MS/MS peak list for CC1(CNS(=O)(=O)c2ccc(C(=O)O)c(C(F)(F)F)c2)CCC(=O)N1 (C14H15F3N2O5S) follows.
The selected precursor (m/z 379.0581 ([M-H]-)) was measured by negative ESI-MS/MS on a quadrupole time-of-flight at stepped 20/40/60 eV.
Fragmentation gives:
│ M/Z │ rel. int. (%) │
│ 127.088 │ 7 │
│ 144.020 │ 7 │
│ 145.028 │ 2 │
│ 160.038 │ 24 │
│ 207.981 │ 3 │
│ 208.989 │ 2 │
│ 223.999 │ 50 │
│ 335.068 │ 100 │
